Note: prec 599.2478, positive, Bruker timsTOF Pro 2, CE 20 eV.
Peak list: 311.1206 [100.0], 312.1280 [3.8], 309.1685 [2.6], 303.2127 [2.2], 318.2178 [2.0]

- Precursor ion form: [2M+Na]+
- what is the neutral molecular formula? C16H20N2OS
